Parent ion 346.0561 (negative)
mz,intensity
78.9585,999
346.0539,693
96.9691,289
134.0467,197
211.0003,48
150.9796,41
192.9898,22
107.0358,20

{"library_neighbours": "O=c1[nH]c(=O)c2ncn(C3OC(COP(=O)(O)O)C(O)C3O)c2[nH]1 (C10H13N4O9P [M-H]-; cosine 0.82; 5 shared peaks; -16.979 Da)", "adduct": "[M-H]-", "formula": "C10H14N5O7P", "fragments": "150.9796 C3H4O5P-; 134.0467 C5H4N5-; 96.9691 H2O4P-; 78.9585 O3P-", "diagnostic_ions": "134.0467 = deprotonated adenine, 96.9691 = dihydrogen phosphate, 78.9585 = metaphosphate", "rdbe": "7", "class": "Nucleosides, nucleotides, and analogues > Purine nucleotides > Purine ribonucleotides", "np_class": "Carbohydrates > Nucleosides", "groups": "alcohol, phosphate, imidazole, pyrimidine", "smiles": "c1nc(N)c2ncn(C3OC(COP(=O)(O)O)C(O)C3O)c2n1", "name": "5'-adenylic acid", "instrument": "Orbitrap ID-X", "collision_energy": "NCE 20/30/60 merged"}
